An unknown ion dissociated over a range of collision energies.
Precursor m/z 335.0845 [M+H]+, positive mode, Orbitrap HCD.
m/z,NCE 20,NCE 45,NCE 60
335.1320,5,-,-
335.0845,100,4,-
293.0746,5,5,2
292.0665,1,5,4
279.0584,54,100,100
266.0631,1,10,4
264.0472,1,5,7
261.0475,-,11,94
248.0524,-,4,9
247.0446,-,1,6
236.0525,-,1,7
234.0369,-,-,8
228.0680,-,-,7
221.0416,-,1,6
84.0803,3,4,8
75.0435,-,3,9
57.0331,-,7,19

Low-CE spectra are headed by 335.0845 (C19H15N2O2S+); high-CE spectra are headed by 279.0584 (C16H11N2OS+).
{"fragments": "279.0584 C16H11N2OS+; 266.0631 C16H12NOS+; 261.0475 C16H9N2S+; 57.0331 C3H5O+", "formula": "C19H14N2O2S", "smiles": "CC(=O)COc1nc(-c2ccccc2)cc(-c2cccs2)c1C#N"}
